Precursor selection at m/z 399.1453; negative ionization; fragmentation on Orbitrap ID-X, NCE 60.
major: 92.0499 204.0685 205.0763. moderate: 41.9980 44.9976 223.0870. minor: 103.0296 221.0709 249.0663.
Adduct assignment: [M+HCOO]-. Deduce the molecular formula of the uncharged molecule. C22H18N4O. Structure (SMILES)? O=C(NCCc1ccncc1)c1cc(-c2ccccn2)nc2ccccc12.
